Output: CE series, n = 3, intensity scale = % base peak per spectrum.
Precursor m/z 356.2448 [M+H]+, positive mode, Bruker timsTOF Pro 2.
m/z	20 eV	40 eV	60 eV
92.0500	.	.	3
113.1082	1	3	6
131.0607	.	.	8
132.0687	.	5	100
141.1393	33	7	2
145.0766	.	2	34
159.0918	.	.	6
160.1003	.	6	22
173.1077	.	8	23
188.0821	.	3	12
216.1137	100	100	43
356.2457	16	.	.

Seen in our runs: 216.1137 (C12H14N3O+) tops the low-energy scan, 132.0687 (C8H8N2+) tops the high-energy scan.
FRAGMENTS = 216.1137 C12H14N3O+; 188.0821 C10H10N3O+; 173.1077 C11H13N2+; 160.1003 C10H12N2+; 145.0766 C9H9N2+; 141.1393 C8H17N2+; 132.0687 C8H8N2+
FORMULA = C20H29N5O
SMILES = CCn1c(CCNC(=O)N2CCC(N3CCCC3)C2)nc2ccccc21
